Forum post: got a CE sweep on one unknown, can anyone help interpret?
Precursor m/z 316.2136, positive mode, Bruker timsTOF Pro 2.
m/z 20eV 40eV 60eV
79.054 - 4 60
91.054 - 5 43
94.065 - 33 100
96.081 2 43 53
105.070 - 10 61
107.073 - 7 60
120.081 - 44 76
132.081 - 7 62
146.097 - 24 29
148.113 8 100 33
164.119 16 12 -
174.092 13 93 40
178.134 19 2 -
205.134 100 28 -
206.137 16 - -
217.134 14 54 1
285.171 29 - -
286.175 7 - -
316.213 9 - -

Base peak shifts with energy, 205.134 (C12H17N2O+) first, then 94.065 (C6H8N+) at the top of the ramp.
{"adduct": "[M+H]+", "fragments": "285.171 C16H21N4O+, 217.134 C13H17N2O+, 205.134 C12H17N2O+, 178.134 C10H16N3+, 174.092 C11H12NO+, 164.119 C9H14N3+, 148.113 C10H14N+, 146.097 C10H12N+", "formula": "C17H25N5O", "smiles": "CNC(=O)c1ccc(C2CCCCN2CCn2cccn2)n1C"}
